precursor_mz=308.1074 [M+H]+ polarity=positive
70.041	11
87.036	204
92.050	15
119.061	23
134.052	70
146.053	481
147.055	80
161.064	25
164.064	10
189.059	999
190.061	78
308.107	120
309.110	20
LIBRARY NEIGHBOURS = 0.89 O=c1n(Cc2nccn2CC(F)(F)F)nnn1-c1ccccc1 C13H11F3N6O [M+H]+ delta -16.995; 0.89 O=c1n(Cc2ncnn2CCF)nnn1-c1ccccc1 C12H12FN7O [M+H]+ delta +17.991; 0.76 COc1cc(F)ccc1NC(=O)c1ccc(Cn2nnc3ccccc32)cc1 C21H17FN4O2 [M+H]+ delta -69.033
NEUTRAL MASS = 307.0993
FORMULA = C12H11F2N7O
SMILES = O=c1n(Cc2ncnn2CC(F)F)nnn1-c1ccccc1
INSTRUMENT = Bruker timsTOF Pro 2
COLLISION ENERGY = 20/40/60 eV combined
CCS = 167.2
